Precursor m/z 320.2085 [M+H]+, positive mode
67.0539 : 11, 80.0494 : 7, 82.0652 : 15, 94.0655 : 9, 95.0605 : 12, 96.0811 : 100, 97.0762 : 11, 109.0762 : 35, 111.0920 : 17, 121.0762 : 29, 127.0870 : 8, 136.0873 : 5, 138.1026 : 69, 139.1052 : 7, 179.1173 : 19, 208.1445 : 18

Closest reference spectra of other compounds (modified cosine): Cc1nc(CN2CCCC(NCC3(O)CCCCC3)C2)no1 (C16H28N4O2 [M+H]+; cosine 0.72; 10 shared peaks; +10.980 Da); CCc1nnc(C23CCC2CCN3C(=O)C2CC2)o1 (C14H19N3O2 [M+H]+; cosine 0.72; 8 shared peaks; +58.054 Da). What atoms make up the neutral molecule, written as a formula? C16H25N5O2. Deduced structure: CC(C)c1nc(CNC2(c3noc(C(C)C)n3)CCCC2)no1. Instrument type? Bruker timsTOF Pro 2. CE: 40 eV. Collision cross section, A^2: 183.7.
